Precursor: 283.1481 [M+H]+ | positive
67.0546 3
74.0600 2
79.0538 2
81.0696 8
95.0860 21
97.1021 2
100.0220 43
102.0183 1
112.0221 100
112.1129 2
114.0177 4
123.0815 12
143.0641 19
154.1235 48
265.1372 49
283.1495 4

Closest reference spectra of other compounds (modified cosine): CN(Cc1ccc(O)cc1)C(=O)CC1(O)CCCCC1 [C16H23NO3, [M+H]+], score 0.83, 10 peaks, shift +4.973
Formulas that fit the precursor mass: C14H22N2O2S (+2.2 ppm), C9H17F3N6O (-2.7 ppm), C12H27O3PS (-3.6 ppm), C12H24FO4P (+4.3 ppm); 21 CHNOPSFCl formulas within 10 ppm
Empirical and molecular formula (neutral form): C14H22N2O2S
What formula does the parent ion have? C14H23N2O2S+
Predicted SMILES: CN(CCc1nccs1)C(=O)CC1(O)CCCCC1
MS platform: Bruker timsTOF Pro 2
CE: stepped 20/40/60 eV
CCS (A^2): 163.9
